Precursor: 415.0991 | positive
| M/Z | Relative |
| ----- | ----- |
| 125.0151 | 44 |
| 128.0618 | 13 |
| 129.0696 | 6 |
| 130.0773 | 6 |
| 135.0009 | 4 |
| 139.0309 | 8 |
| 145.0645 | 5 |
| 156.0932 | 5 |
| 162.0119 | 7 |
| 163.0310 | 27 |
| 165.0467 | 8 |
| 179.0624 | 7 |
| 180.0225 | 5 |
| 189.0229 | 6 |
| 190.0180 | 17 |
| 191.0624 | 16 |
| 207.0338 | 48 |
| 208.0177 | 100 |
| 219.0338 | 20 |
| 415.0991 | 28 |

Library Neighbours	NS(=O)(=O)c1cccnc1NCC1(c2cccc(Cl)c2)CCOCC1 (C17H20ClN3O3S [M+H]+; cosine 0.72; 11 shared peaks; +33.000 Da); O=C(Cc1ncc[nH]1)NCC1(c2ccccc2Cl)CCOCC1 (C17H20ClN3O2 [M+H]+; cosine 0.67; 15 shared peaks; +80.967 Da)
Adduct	[M+H]+
Formula	C20H19ClN4O2S
Fragments	219.0338 C9H7N4OS+; 207.0338 C8H7N4OS+; 190.0180 C11H7ClO+; 163.0310 C10H8Cl+; 125.0151 C7H6Cl+
Smiles	O=C(NCC1(c2cccc(Cl)c2)CCOCC1)c1csc(-c2cnccn2)n1
Instrument	Orbitrap ID-X
Collision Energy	stepped or merged NCE 20/30/60
